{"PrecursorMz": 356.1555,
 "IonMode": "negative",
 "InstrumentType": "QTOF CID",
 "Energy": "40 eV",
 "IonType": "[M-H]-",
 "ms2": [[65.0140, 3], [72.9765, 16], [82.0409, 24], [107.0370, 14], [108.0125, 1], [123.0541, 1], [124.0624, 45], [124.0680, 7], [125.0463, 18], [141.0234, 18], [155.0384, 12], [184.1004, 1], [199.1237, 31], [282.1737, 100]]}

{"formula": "C18H23N5OS", "smiles": "CC(NC(=O)CSc1nc(N)cc(N)n1)c1ccc2c(c1)CCCC2"}
